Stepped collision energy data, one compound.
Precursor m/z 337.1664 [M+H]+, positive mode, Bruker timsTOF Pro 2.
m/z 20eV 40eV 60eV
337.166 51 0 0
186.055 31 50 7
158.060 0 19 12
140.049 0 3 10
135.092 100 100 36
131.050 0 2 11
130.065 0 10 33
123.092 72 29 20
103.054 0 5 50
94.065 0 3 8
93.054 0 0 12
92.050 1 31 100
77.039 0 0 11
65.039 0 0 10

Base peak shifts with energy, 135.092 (C8H11N2+) first, then 92.050 (C6H6N+) at the top of the ramp.
MolecularFormula: C19H20N4O2. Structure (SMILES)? Cc1nc(-c2ccco2)ccc1C(=O)NCc1cccnc1N(C)C.
